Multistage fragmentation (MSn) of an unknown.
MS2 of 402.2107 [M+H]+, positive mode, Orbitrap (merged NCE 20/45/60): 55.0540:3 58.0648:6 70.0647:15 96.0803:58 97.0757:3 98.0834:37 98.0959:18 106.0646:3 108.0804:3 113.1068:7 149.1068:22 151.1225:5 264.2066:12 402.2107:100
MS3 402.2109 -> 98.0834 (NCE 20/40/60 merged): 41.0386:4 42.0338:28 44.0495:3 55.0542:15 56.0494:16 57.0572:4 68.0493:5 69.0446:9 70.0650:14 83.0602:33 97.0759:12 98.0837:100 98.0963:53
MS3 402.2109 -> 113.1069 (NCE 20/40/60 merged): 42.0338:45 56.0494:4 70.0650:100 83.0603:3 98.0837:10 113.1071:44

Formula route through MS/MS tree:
C18H27F3N5O2+ -(C13H17F3N3O2)-> C5H10N2+
C18H27F3N5O2+ -(C12H14F3N3O2)-> C6H13N2+
- Which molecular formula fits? C18H26F3N5O2
- In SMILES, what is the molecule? c1(CN2CCC(OCC#CCN3CCN(C)CC3)CC2)nnc(C(F)(F)F)o1
